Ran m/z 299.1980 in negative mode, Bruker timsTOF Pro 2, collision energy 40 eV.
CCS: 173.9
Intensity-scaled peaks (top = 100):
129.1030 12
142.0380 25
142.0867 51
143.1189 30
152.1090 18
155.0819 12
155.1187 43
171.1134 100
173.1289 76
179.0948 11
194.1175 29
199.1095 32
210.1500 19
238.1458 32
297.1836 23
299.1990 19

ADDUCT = [M-H]-
CANDIDATE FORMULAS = C15H28N2O4 (+1.2 ppm), C18H27F3 (-4.0 ppm), C8H25FN8O3 (+6.4 ppm), C15H28F4O (-7.8 ppm), C15H29ClN4 (-9.3 ppm); 9 CHNOPSFCl formulas within 10 ppm
FORMULA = C15H28N2O4
PRECURSOR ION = C15H27N2O4-
FRAGMENTS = 238.1458 C13H20NO3-; 199.1095 C9H15N2O3-; 194.1175 C11H16NO2-; 173.1289 C8H17N2O2-; 171.1134 C8H15N2O2-; 155.1187 C8H15N2O-; 143.1189 C7H15N2O-; 142.0867 C7H12NO2-
SMILES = CC(C)CC(NC(=O)C1OC(C)CC1C)C(=O)NCCO
